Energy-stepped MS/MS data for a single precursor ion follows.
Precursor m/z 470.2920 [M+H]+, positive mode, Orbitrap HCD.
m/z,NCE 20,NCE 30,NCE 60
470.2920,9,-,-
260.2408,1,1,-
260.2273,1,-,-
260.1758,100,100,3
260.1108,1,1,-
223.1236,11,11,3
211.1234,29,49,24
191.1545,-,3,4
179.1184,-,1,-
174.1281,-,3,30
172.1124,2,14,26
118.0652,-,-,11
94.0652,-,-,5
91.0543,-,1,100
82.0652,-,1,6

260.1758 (C15H22N3O+) dominates at low energy and 91.0543 (C7H7+) at high energy.
Formula	C29H35N5O
Name	N-(1-BENZYLPIPERIDIN-4-YL)-2-{4-[1-(4-METHYLPHENYL)-1H-PYRAZOL-4-YL]-1,2,3,6-TETRAHYDROPYRIDIN-1-YL}ACETAMIDE
Smiles	Cc1ccc(-n2cc(C3=CCN(CC(=O)NC4CCN(Cc5ccccc5)CC4)CC3)cn2)cc1
